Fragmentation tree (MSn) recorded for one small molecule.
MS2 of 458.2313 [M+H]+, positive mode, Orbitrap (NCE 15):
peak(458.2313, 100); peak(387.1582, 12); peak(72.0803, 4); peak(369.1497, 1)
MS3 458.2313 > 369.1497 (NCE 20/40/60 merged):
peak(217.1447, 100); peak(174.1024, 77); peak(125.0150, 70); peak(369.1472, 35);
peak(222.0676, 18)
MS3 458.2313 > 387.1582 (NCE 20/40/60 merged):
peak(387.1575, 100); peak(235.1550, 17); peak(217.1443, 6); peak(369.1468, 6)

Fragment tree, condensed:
C24H33ClN5O2+ -(C4H11NO)-> C20H22ClN4O+
C24H33ClN5O2+ -(C4H9N)-> C20H24ClN4O2+
FORMULA	C24H32ClN5O2
NAME	Ipatasertib
SMILES	CC(C)NCC(C(=O)N1CCN(c2ncnc3c2C(C)CC3O)CC1)c1ccc(Cl)cc1
